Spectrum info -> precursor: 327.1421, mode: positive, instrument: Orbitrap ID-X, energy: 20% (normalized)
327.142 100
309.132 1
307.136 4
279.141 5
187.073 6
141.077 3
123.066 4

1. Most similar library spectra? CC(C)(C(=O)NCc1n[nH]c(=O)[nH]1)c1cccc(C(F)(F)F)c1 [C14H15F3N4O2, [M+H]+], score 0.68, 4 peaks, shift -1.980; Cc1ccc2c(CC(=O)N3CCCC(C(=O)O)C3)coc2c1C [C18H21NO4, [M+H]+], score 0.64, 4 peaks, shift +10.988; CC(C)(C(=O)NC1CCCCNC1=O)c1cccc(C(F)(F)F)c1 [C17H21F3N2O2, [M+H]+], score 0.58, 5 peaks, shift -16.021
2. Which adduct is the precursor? [M+H]+
3. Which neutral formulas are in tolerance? C14H28Cl2N2S (-0.6 ppm), C12H24ClFN4OS (+1.5 ppm), C15H17F3N4O (-1.9 ppm), C12H18N6O5 (+2.9 ppm); 24 CHNOPSFCl formulas within 5 ppm
4. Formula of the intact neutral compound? C15H17F3N4O
5. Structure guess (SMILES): Cc1nc(NC(=O)C(C)(C)c2cccc(C(F)(F)F)c2)nn1C
6. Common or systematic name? N-(1,5-dimethyl-1H-1,2,4-triazol-3-yl)-2-methyl-2-[3-(trifluoromethyl)phenyl]propanamide
